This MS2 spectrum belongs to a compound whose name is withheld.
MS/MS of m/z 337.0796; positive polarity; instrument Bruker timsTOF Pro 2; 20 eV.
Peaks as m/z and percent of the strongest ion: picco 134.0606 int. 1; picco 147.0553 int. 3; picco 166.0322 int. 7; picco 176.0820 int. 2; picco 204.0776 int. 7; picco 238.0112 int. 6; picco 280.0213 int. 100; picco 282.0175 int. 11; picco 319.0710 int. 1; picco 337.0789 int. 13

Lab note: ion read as [M+H]+, so M = 337.0796 - 1.0073 = 336.0723 Da.
Formula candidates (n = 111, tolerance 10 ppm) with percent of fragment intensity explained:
C16H11F3N2O3 +0.4 ppm, 92%
C10H13FN4O8 +1.7 ppm, 92%
C8H14Cl2N10O -1.7 ppm, 92%
C14H16N4O2S2 +2.5 ppm, 92%
Fragment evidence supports C14H16N4O2S2 and C16H11F3N2O3 equally; accepted formula C14H16N4O2S2 at +2.5 ppm with RDBE 9.
Fragment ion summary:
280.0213 C11H10N3O2S2+, loss of C3H7N
238.0112 C9H8N3OS2+, loss of C5H9NO
Observed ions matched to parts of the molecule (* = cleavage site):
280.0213 *C(=O)CSc1nnc(Nc2ccccc2OC)s1
238.0112 *Sc1nnc(Nc2ccccc2OC)s1
The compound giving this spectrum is N-cyclopropyl-2-({5-[(2-methoxyphenyl)amino]-1,3,4-thiadiazol-2-yl}sulfanyl)acetamide, C14H16N4O2S2, SMILES COc1ccccc1Nc1nnc(SCC(=O)NC2CC2)s1.
